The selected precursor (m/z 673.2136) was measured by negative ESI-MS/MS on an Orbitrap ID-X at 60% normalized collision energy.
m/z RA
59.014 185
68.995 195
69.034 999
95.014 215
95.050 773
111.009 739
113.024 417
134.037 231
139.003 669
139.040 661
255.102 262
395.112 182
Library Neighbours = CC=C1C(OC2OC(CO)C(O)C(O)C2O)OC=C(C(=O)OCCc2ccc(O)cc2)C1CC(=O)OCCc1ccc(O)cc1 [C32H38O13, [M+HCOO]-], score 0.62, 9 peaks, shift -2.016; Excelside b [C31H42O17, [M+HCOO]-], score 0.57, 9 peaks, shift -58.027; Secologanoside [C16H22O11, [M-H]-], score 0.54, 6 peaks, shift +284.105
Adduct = [M+HCOO]-
Formula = C32H36O13
Diagnostic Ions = 113.024 = hexuronic-acid or hexose ring fragment, 59.014 = acetate or sugar cross-ring ion
Class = Macrolides and analogues
Np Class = Terpenoids / Monoterpenoids
Smiles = CC=C1C(OC2OC(CO)C(O)C(O)C2O)OC=C2C(=O)OCCc3ccc(O)c(c3)Oc3ccc(cc3)CCOC(=O)CC21
Reported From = Fraxinus uhdei
